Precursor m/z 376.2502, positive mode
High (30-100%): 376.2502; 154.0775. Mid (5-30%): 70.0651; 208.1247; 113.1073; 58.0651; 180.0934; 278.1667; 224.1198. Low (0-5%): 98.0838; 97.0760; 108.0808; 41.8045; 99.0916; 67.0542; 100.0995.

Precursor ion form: [M+H]+
Neutral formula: C20H30FN5O
Give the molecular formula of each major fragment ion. 278.1667 C15H21FN3O+, 224.1198 C11H15FN3O+, 208.1247 C11H15FN3+, 180.0934 C9H11FN3+, 154.0775 C7H9FN3+, 113.1073 C6H13N2+, 70.0651 C4H8N+, 58.0651 C3H8N+
SMILES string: CCc1ncnc(N2CCC(OCC#CCN3CCN(C)CC3)CC2)c1F
MS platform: Orbitrap ID-X
Which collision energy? NCE 20/45/60 merged
